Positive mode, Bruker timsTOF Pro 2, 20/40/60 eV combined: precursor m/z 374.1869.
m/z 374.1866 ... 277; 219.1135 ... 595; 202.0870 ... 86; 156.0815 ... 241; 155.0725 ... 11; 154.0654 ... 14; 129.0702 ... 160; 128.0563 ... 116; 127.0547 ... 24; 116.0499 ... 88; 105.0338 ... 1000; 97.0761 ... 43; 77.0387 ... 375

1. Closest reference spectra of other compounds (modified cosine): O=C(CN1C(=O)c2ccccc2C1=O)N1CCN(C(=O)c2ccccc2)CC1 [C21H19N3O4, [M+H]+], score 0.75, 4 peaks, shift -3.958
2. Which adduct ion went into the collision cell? [M+H]+
3. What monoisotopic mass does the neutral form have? 373.1790
4. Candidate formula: C23H23N3O2
5. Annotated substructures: amide, nitrile, benzene ring, pyrrolidine
6. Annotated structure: N#Cc1ccc(C2(NC(=O)C3CCN(C(=O)c4ccccc4)C3)CCC2)cc1
